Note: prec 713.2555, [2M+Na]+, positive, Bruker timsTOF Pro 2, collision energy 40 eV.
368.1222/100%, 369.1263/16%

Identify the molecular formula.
C17H19N3O5
What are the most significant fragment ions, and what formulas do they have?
368.1222 C17H19N3NaO5+
From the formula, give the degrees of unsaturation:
10
